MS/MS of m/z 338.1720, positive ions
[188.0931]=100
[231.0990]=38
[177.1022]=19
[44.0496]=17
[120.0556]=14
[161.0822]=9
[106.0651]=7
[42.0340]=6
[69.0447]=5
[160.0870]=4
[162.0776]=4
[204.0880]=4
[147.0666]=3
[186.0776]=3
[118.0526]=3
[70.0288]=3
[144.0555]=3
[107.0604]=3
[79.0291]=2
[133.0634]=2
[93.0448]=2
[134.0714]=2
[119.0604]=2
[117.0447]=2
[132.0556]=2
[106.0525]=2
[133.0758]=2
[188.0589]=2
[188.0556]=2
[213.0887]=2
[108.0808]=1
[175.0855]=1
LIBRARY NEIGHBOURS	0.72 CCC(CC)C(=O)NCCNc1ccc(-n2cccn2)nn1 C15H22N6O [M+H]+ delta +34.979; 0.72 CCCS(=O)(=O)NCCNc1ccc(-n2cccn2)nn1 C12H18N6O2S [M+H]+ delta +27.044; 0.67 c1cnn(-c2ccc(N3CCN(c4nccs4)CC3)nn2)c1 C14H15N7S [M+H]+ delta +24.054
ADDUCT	[M+H]+
CANDIDATE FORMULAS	C17H19N7O (-1.1 ppm), C19H22F3NO (-1.9 ppm), C15H29FNO2PS (+2.0 ppm); 17 CHNOPSFCl formulas within 5 ppm
FORMULA	C17H19N7O
FRAGMENTS	231.0990 C10H11N6O+, 188.0931 C9H10N5+, 177.1022 C10H13N2O+, 120.0556 C6H6N3+, 106.0651 C7H8N+, 69.0447 C3H5N2+, 44.0496 C2H6N+, 42.0340 C2H4N+
SMILES	Cc1ccc(NC(=O)NCCNc2ccc(-n3cccn3)nn2)cc1
NAME	1-(2-((6-(1H-pyrazol-1-yl)pyridazin-3-yl)amino)ethyl)-3-(p-tolyl)urea
INSTRUMENT	Orbitrap ID-X
COLLISION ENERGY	60% (normalized)
